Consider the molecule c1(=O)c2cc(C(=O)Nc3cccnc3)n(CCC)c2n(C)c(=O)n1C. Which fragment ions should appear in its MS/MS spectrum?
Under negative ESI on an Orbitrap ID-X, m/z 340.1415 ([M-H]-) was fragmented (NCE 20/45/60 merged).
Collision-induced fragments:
# S [over 30%]
340.1406 [C17H18N5O3-], 178.0613 [C8H8N3O2-]
# M [5 to 30%]
298.0937 [C14H12N5O3-], 176.0457 [C8H6N3O2-], 163.0379
